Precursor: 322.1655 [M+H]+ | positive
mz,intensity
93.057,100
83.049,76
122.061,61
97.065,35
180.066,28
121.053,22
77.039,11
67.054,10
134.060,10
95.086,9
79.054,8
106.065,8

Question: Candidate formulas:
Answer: C10H23N7O3S (-0.3 ppm), C17H23NO5 (+1.9 ppm), C17H24ClN3O (-8.0 ppm); 26 CHNOPSFCl formulas within 10 ppm
Question: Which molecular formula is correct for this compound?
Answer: C17H23NO5
Question: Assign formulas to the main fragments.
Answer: 180.066 C9H10NO3+; 122.061 C7H8NO+; 97.065 C6H9O+; 93.057 C6H7N+; 83.049 C5H7O+
Question: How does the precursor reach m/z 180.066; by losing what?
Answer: C8H14O2
Question: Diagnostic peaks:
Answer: 77.039 = phenyl
Question: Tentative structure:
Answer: Cc1cc(OCC(=O)O)ccc1NC(=O)C(C)C1CCOCC1
Question: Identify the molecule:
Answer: 2-{3-methyl-4-[2-(oxan-4-yl)propanamido]phenoxy}acetic acid
Question: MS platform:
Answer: Bruker timsTOF Pro 2
Question: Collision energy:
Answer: 60 eV
Question: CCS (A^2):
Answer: 180.9
